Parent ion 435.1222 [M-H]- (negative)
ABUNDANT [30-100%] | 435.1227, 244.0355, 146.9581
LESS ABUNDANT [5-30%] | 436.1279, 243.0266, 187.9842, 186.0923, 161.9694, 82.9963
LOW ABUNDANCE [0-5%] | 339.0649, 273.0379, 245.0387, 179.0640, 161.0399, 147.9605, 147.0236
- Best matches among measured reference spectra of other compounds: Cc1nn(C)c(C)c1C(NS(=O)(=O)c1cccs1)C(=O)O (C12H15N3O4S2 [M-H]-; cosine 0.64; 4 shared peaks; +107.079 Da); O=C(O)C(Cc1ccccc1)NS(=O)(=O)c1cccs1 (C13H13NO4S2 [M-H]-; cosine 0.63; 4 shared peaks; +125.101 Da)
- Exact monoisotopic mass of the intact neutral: 436.1291
- What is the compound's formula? C21H25FN2O3S2
- Main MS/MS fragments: 243.0266 C9H11N2O2S2-, 186.0923 C12H12NO-, 146.9581 C4H3O2S2-
- What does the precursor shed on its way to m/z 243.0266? C12H13FO
- Identify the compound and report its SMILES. C1CN(C(=O)C2(c3ccccc3F)CCCC2)CCC1NS(=O)(=O)c1cccs1
- Instrument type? Bruker timsTOF Pro 2
- Collision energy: 40 eV
- Collision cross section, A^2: 204.5
